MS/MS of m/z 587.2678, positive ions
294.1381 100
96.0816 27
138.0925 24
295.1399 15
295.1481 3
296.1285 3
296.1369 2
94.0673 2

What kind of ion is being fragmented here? [2M+H]+. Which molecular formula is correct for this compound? C13H19N5OS. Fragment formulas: 294.1381 C13H20N5OS+, 138.0925 C8H12NO+, 96.0816 C6H10N+. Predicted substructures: thioether. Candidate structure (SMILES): C1CC1n1c(N)nnc1SCc1ncc(C(C)(C)C)o1. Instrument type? Bruker timsTOF Pro 2. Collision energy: 20/40/60 eV combined.
